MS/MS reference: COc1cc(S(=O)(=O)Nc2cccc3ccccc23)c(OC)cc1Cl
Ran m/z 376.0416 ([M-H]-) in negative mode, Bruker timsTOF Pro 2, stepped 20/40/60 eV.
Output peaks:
<mzs>140.050 141.058 142.066 154.990 170.985 190.066 218.061 246.057 265.031 266.038 282.034 297.057 330.001 376.042</mzs>
<intensities>6 4 16 3 3 4 9 14 2 3 37 4 7 100</intensities>
<label>"C10H6N-" "" "C10H8N-" "C7H4ClO2-" "" "" "" "" "" "" "" "C17H13O3S-" "C16H9ClNO3S-" "C18H15ClNO4S-"</label>
Ion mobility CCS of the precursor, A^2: 182.2
